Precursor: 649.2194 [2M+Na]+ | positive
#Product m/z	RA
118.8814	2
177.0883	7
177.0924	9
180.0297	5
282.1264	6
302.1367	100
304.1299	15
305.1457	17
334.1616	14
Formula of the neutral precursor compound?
C15H20FNO3S
Which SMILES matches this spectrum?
COCC1(S(=O)(=O)NC2CCc3cc(F)ccc32)CCC1
Which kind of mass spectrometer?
Bruker timsTOF Pro 2
Energy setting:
60 eV
CCS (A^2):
239.1
